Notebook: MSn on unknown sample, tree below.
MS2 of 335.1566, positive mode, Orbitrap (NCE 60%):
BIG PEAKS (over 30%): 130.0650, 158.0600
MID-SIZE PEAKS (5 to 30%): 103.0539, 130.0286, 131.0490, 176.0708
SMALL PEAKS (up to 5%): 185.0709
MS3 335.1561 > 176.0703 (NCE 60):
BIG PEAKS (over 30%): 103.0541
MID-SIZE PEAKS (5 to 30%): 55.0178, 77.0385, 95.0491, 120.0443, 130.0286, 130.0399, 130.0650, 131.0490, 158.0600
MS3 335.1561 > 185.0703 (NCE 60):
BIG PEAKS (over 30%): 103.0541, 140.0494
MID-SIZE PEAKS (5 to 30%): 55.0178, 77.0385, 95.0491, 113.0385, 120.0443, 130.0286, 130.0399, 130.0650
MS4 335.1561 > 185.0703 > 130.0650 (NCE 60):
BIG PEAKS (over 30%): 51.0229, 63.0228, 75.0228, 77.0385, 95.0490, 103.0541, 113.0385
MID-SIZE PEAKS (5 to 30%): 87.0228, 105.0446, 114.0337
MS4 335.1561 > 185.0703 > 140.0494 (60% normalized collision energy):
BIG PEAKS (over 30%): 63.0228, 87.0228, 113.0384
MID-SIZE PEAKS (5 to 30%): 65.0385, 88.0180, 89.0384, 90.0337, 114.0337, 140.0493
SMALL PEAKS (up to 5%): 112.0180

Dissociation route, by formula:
C18H21F2N2O2+ -(C7H12F2O)-> C11H9N2O+ -(C2HNO)-> C9H8N+
C18H21F2N2O2+ -(C7H12F2O)-> C11H9N2O+ -(CH3NO)-> C10H6N+
1. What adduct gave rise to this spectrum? [M+H]+
2. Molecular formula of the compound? C18H20F2N2O2
3. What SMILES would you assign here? Cc1c(C(=O)NC2CCC(C(F)F)CC2)[nH]c(=O)c2ccccc12
